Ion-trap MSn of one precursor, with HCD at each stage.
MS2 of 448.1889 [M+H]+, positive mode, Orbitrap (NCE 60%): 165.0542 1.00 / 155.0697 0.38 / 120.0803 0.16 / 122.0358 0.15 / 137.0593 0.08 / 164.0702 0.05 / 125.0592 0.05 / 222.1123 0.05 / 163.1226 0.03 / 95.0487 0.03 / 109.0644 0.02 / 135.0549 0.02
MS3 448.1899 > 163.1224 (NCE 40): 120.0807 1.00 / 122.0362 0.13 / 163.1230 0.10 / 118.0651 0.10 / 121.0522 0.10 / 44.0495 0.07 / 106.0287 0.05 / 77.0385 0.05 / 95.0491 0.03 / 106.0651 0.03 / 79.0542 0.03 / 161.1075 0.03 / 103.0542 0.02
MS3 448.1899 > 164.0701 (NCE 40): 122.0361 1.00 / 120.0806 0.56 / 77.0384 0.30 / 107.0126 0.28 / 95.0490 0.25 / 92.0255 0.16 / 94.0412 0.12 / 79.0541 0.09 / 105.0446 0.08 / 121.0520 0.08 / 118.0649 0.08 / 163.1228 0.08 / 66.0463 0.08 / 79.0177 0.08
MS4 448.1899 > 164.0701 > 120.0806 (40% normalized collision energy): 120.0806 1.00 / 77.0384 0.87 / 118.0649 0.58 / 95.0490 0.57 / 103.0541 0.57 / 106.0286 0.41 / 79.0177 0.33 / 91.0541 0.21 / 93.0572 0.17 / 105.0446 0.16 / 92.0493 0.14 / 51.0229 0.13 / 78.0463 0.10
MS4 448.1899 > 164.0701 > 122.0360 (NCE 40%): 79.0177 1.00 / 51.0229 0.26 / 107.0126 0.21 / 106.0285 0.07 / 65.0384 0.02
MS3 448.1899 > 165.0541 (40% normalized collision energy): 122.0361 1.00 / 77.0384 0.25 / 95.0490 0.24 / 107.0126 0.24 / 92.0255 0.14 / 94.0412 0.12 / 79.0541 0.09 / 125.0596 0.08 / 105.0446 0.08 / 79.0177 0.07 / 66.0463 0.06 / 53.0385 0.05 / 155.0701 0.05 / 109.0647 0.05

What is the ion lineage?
C22H30N3O5S+ -(C12H15NO5S)-> C10H15N2+
C22H30N3O5S+ -(C13H20N2O3S)-> C9H10NO2+ -(CO2)-> C8H10N+
C22H30N3O5S+ -(C13H20N2O3S)-> C9H10NO2+ -(C2H4N)-> C7H6O2+
C22H30N3O5S+ -(C13H21N3O2S)-> C9H9O3+
formula: C22H29N3O5S
smiles: C1CN(S(=O)(=O)CCCNC(=O)c2cc(OC)cc(OC)c2)CCN1c1ccccc1
